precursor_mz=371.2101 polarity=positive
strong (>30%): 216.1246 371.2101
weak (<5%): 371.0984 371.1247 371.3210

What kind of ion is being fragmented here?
[M+H]+
Theoretical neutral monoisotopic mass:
370.2030
Possible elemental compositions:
C18H23FN8 (-0.4 ppm), C10H27FN10O2S (+1.4 ppm), C18H31N2O4P (+1.8 ppm), C17H27FN4O4 (+3.2 ppm); 27 CHNOPSFCl formulas within 5 ppm
Q: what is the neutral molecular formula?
C18H23FN8
Detected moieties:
piperidine, imidazole, pyrimidine, aryl fluoride
Candidate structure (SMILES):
N(C)(CC1CCN(c2ncnc3nc[nH]c23)CC1)c1ncnc(CC)c1F
Which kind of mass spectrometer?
Orbitrap ID-X
Which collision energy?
NCE 20%
